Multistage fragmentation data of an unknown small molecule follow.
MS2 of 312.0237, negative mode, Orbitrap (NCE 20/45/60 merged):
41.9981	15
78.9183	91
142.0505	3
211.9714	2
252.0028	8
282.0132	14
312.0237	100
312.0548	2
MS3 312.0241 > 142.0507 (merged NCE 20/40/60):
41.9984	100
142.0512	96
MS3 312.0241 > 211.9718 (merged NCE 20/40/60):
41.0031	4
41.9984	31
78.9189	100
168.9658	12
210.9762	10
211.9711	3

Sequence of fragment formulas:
C13H15BrNO3- -(C7H7Br)-> C6H8NO3-
C13H15BrNO3- -(C5H8O2)-> C8H7BrNO-
Which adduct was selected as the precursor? [M-H]-
Give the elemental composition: C13H16BrNO3
Structure, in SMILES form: Cc1c(Br)cccc1C(=O)NC1(CO)CCOC1
